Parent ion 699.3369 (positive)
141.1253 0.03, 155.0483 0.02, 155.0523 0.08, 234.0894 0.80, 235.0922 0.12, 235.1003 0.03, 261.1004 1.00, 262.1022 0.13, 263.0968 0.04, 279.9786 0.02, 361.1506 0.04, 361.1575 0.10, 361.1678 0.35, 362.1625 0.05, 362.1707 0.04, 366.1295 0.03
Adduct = [2M+Na]+
Formula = C19H22N4O2
Fragments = 234.0894 C14H13NNaO+
Smiles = CN(C)Cc1nc(C(C)(C)NC(=O)c2cccc3ccccc23)no1
Instrument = Bruker timsTOF Pro 2
Collision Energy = 60 eV
Ccs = 252.2
